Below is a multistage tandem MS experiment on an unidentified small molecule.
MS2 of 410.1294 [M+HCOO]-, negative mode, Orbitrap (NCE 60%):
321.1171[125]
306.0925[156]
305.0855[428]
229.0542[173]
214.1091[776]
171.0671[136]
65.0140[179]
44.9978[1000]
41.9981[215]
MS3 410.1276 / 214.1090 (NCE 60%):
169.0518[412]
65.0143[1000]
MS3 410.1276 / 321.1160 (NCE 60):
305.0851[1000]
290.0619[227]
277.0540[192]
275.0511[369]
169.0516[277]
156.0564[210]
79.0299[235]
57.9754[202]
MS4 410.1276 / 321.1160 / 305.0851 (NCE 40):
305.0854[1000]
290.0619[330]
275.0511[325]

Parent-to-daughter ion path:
C20H20N5O3S-, minus C2H3NO3 gives C18H17N4S-, minus CH4 gives C17H13N4S-
Q: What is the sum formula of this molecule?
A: C19H19N5OS
Q: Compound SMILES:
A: CCc1c(C#N)c(SC(C(N)=O)c2ccccc2)nc(N(C)C)c1C#N
